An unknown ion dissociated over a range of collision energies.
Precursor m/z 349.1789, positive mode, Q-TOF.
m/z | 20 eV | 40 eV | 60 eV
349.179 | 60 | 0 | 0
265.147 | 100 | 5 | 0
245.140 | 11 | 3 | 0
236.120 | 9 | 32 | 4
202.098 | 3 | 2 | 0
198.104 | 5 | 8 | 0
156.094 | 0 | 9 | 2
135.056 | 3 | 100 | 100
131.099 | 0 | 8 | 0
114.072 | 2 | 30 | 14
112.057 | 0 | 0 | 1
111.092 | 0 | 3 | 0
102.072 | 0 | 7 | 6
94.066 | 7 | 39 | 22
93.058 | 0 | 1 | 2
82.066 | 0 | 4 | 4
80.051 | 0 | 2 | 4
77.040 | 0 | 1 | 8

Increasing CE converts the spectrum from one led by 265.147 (C13H18FN4O+) to one led by 135.056 (C7H7N2O+).
- Name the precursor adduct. [M+H]+
- Major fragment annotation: 265.147 C13H18FN4O+, 236.120 C12H15FN3O+, 135.056 C7H7N2O+, 114.072 C6H9FN+
- Anyone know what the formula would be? C16H21FN6O2
- Molecular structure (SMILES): Cc1nc(CN2CC(F)CC2CNC(=O)c2n[nH]c3c2CCC3)no1
